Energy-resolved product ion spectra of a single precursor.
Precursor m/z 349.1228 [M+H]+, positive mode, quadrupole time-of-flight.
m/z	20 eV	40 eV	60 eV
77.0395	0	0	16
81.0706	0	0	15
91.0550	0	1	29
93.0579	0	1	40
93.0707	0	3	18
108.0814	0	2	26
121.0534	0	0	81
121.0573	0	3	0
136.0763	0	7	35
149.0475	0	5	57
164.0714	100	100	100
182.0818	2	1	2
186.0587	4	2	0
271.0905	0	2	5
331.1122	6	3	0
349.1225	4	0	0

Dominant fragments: 164.0714 C9H10NO2+; 149.0475 C8H7NO2+; 136.0763 C8H10NO+; 121.0534 C7H7NO+; 108.0814 C7H10N+; 93.0579 C6H7N+
Predicted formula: C17H20N2O4S
Q: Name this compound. methyl 3-ethyl-5-[2-oxo-6-(propan-2-yl)-1,2-dihydropyridine-3-amido]thiophene-2-carboxylate
Tentative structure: CCc1cc(NC(=O)c2ccc(C(C)C)[nH]c2=O)sc1C(=O)OC
